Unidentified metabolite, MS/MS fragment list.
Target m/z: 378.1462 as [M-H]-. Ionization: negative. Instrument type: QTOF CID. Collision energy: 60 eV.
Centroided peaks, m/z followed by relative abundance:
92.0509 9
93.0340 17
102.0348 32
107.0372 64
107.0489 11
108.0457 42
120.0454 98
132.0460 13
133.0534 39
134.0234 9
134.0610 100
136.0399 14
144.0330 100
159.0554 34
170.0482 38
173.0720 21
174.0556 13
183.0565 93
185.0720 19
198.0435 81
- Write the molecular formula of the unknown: C21H21N3O4
- Putative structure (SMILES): Cn1c(CCC(=O)Nc2ccc3c(c2)OCCCO3)nc2ccccc2c1=O
